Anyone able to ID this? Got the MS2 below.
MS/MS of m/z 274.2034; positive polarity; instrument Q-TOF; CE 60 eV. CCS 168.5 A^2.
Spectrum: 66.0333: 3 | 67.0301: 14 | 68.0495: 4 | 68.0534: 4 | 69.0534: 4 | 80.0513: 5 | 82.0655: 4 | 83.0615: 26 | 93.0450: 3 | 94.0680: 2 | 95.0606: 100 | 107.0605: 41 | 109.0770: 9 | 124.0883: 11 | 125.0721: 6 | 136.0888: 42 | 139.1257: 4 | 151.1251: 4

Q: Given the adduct [M+H]+, what is the neutral mass? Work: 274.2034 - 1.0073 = 273.1961 Da.
Even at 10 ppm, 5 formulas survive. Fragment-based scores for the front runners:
C12H24FN5O -1.3 ppm, 67%
C15H23N5 +2.8 ppm, 96%
C12H27N5S -9.5 ppm, 66%
Most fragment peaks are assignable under C15H23N5, so it is kept (+2.8 ppm, RDBE 7).
Taking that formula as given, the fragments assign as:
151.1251 C9H15N2+, loss of C6H9N3
139.1257 C8H15N2+, loss of C7H9N3
136.0888 C7H10N3+, loss of C8H14N2
124.0883 C6H10N3+, loss of C9H14N2
109.0770 C6H9N2+, loss of C9H15N3
107.0605 C6H7N2+, loss of C9H17N3
95.0606 C5H7N2+, loss of C10H17N3
83.0615 C4H7N2+, loss of C11H17N3
80.0513 C5H6N+, loss of C10H18N4
Observed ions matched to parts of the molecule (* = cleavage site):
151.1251 *Cc1cn(CCCC)nc1C
139.1257 *c1cn(CCCC)nc1C
136.0888 *CNc1nc(C)cc(C)n1
124.0883 *Nc1nc(C)cc(C)n1
The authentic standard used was N-[(1-butyl-3-methyl-1H-pyrazol-4-yl)methyl]-4,6-dimethylpyrimidin-2-amine, C15H23N5, SMILES CCCCn1cc(CNc2nc(C)cc(C)n2)c(C)n1.
